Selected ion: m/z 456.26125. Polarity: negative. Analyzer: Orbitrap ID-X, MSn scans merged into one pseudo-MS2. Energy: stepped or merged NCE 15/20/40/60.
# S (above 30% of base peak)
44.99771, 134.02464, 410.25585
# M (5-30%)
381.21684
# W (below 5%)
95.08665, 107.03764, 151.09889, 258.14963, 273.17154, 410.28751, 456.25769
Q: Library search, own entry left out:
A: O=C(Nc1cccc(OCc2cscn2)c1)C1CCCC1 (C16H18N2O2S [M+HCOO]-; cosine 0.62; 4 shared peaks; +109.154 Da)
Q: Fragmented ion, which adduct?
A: [M+HCOO]-
Q: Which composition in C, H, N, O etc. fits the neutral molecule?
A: C23H33N5O2
Q: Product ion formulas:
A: 410.25585 C23H32N5O2-; 134.02464 C7H4NO2-; 107.03764 C6H5NO-
Q: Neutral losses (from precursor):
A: CH2O2 (formic acid from the adduct) to 410.25585
Q: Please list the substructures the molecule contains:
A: amide, benzene ring, piperidine, pyrimidine
Q: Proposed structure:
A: CCCNc1cc(N2CCC(CCC(=O)Nc3ccc(OCC)cc3)CC2)ncn1
Q: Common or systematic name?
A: N-(4-ethoxyphenyl)-3-{1-[6-(propylamino)pyrimidin-4-yl]piperidin-4-yl}propanamide
